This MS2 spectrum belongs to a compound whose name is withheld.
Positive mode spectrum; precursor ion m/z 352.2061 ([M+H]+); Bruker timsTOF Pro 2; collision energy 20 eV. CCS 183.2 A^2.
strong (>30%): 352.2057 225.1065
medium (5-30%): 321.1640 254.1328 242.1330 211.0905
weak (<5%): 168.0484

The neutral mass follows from [M+H]+ as 352.2061 - 1.0073 = 351.1988 Da.
formula_candidates=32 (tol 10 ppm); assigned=C18H29N3O2S; error=+2.2 ppm; rdbe=6
What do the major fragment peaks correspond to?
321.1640 C17H25N2O2S+, loss of methylamine (CH5N)
254.1328 C12H20N3OS+, loss of C6H10O
242.1330 C11H20N3OS+, loss of C7H10O
225.1065 C11H17N2OS+, loss of C7H13NO
211.0905 C10H15N2OS+, loss of C8H15NO
Here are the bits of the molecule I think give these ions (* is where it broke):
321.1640 *CCN(CCC1(*)CCOCC1)C(=O)c1sc(CCC)nc1C
254.1328 *CN(CCN(*)C)C(=O)c1sc(CCC)nc1C
242.1330 *N(C)CCN(*)C(=O)c1sc(CCC)nc1C
Final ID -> CCCc1nc(C)c(C(=O)N2CCN(C)C3(CCOCC3)CC2)s1 | C18H29N3O2S
